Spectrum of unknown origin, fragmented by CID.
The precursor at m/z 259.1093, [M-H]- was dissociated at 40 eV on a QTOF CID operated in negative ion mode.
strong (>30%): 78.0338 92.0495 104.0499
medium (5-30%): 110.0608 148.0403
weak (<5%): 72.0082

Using [M-H]-, the arithmetic 259.1093 + 1.0073 gives 260.1166 Da for M.
Entry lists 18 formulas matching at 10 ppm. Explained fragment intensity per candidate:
C7H16N8OS -0.8 ppm, 100%
C14H16N2O3 +1.9 ppm, 100%
C9H17ClN6O +5.1 ppm, 100%
C8H17N6O2P +5.8 ppm, 100%
Equal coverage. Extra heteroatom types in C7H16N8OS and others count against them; C14H16N2O3 stands (+1.9 ppm, RDBE 8).
Fragment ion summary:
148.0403 C8H6NO2-, loss of C6H9NO
110.0608 C6H8NO-, loss of C8H7NO2
104.0499 C7H6N-, loss of C7H9NO3
92.0495 C6H6N-, loss of C8H9NO3
78.0338 C5H4N-, loss of C9H11NO3
Which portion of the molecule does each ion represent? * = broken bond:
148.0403 *C(Cc1ccncc1)C(=O)O
110.0608 *NC(=O)C1CC=CC1
104.0499 *C(*)Cc1ccncc1
92.0495 *Cc1ccncc1
Structure: O=C(NC(Cc1ccncc1)C(=O)O)C1CC=CC1 (C14H16N2O3).
